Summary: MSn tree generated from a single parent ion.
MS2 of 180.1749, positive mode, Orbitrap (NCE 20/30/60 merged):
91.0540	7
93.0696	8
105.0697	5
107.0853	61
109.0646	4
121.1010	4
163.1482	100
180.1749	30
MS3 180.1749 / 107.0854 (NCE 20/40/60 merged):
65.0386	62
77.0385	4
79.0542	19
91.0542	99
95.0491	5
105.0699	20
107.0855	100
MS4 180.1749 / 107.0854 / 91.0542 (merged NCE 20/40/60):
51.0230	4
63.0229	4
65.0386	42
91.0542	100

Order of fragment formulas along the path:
C12H22N+, minus C4H11N gives C8H11+, minus CH4 gives C7H7+
ADDUCT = [M+H]+
FORMULA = C12H21N
SMILES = CC12CC3CC(C)(C1)CC(N)(C3)C2
NAME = Memantine
